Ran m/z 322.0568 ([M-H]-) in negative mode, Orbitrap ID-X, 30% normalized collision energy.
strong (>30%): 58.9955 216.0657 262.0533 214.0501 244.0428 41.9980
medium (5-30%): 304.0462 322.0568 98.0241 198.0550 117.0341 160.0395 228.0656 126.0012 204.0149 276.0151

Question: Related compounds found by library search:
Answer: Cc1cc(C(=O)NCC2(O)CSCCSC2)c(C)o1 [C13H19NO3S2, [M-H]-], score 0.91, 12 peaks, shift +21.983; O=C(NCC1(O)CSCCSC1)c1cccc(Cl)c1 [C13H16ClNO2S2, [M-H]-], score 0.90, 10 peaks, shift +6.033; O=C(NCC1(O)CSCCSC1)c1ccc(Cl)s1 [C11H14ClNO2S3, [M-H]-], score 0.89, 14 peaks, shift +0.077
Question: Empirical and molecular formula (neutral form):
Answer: C15H17NO3S2
Question: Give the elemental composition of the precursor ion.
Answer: C15H16NO3S2-
Question: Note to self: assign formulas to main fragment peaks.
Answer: 304.0462 C15H14NO2S2-, 262.0533 C13H12NO3S-, 244.0428 C13H10NO2S-, 216.0657 C12H10NO3-, 214.0501 C12H8NO3-, 98.0241 C4H4NO2-, 58.9955 C2H3S-, 41.9980 CNO-
Question: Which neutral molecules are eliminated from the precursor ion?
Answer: H2O (water) to 304.0462
Question: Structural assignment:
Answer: c1ccc2cc(C(=O)NCC3(O)CSCCSC3)oc2c1
